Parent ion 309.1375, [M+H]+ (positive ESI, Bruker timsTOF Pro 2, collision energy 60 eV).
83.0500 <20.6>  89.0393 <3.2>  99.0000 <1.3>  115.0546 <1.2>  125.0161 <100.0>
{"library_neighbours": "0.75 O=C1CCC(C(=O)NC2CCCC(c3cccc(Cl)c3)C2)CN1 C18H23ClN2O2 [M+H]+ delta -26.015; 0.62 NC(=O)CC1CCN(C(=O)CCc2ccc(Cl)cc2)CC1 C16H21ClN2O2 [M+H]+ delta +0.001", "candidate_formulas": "C13H22ClFN2O3 (-0.2 ppm), C14H26ClO3P (-1.9 ppm), C12H14F2N8 (-2.4 ppm), C16H21ClN2O2 (+3.5 ppm), C14H17FN4O3 (+5.7 ppm); 36 CHNOPSFCl formulas within 10 ppm", "formula": "C16H21ClN2O2", "diagnostic_ions": "125.0161 = chlorobenzyl", "smiles": "CC(Cc1ccccc1Cl)NC(=O)CNC(=O)C1CC1C", "name": "N-[1-(2-chlorophenyl)propan-2-yl]-2-[(2-methylcyclopropyl)formamido]acetamide"}
